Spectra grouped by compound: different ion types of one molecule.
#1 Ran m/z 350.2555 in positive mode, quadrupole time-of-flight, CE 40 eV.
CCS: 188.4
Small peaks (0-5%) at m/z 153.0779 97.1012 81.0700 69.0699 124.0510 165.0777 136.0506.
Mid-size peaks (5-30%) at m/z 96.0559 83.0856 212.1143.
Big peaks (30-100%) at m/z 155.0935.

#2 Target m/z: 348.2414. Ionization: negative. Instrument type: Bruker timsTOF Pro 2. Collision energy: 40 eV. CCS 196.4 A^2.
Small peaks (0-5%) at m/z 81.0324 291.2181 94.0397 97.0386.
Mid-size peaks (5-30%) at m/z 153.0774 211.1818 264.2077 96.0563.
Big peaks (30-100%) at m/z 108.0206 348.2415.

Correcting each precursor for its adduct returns 349.2482 from 350.2555 as [M+H]+, 349.2487 from 348.2414 as [M-H]-.
FORMULA: C18H31N5O2
FRAGMENTS: from the [M-H]- precursor, 211.1818 C12H23N2O-, 153.0774 C6H9N4O-, 108.0206 C4H2N3O-, 96.0563 C4H6N3-
NAME: 2-[(2-tert-butylcyclohexyl)amino]-N-{1-[(methylcarbamoyl)methyl]-1H-pyrazol-4-yl}acetamide
SMILES: CNC(=O)Cn1cc(NC(=O)CNC2CCCCC2C(C)(C)C)cn1
